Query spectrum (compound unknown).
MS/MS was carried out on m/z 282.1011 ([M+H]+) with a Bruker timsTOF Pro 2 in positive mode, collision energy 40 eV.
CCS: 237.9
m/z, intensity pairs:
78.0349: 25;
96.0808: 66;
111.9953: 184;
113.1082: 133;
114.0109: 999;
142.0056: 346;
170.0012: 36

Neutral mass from [M+H]+: 282.1011 - 1.0073 = 281.0938 Da.
Mass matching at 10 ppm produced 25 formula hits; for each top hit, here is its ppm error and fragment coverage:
C13H16ClN3O2 +2.6 ppm, 100%
C11H15N5O2S -2.9 ppm, 100%
C12H16N3O3P +3.2 ppm, 100%
C11H12FN5O3 +5.0 ppm, 100%
Both C13H16ClN3O2 and C11H15N5O2S account for the product ions equally. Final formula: C13H16ClN3O2 (+2.6 ppm, RDBE 7).
Fragment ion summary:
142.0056 C6H5ClNO+, loss of C7H12N2O
114.0109 C5H5ClN+, loss of C8H12N2O2
113.1082 C6H13N2+, loss of C7H4ClNO2
111.9953 C5H3ClN+, loss of C8H14N2O2
Bond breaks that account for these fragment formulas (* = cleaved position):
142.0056 *Cn1ccc(Cl)cc1=O
Name: 4-chloro-1-{[3-(3-methylbutyl)-1,2,4-oxadiazol-5-yl]methyl}-1,2-dihydropyridin-2-one; Formula: C13H16ClN3O2; SMILES: CC(C)CCc1noc(Cn2ccc(Cl)cc2=O)n1
